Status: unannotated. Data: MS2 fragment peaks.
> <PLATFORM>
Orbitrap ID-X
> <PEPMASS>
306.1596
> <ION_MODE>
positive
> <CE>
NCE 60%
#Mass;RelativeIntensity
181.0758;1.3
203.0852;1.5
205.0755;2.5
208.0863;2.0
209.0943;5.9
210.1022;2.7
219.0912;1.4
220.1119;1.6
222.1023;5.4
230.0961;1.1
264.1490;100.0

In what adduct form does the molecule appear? [M+H]+
What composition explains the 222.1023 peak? C14H12N3+
Best-fit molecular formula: C19H19N3O
IHD? 12
Any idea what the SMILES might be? O=C(C)Nc1nc2c(c(-c3ccccc3)c1C#N)CCCCC2
